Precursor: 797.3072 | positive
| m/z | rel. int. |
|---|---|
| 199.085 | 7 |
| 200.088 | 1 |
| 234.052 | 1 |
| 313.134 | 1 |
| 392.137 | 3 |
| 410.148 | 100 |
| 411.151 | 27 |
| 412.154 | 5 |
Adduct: [2M+Na]+
Formula: C23H21N3O3
Smiles: O=C(CNC(=O)c1ccc2ccccc2c1)Nc1cccc(N2CCCC2=O)c1
Instrument: Bruker timsTOF Pro 2
Collision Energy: 60 eV
Ccs: 271.5
